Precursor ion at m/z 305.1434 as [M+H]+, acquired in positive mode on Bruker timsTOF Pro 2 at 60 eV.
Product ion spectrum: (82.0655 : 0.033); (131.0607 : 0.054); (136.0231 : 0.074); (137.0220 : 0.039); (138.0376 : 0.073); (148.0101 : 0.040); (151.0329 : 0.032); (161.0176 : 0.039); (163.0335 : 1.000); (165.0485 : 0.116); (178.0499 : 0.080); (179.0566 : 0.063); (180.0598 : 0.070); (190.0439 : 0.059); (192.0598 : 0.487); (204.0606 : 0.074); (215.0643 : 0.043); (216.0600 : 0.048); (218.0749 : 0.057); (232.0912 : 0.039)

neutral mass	304.1358
precursor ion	C15H21N4OS+
formula	C15H20N4OS
rdbe	8
groups	amide; aniline nitrogen; piperidine; thiophene; pyrimidine
smiles	CNC(=O)C1CCN(c2ncnc3sc(C)c(C)c23)CC1
